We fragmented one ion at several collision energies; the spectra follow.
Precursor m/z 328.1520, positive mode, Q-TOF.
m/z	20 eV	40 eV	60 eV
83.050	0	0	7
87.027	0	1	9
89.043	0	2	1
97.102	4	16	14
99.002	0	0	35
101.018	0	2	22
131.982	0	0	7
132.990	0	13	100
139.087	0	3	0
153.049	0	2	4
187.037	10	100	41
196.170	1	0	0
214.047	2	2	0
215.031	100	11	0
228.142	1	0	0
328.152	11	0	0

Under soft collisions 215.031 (C8H11N2OS2+) leads; under hard collisions 132.990 (C3H5N2S2+) leads.
- Precursor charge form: [M+H]+
- Peak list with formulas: 215.031 C8H11N2OS2+, 187.037 C7H11N2S2+, 132.990 C3H5N2S2+, 101.018 C3H5N2S+, 99.002 C3H3N2S+, 97.102 C7H13+
- Identify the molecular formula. C15H25N3OS2
- Title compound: N-cycloheptyl-3-methyl-2-[(5-methyl-1,3,4-thiadiazol-2-yl)sulfanyl]butanamide
- Best-matching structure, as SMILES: Cc1nnc(SC(C(=O)NC2CCCCCC2)C(C)C)s1
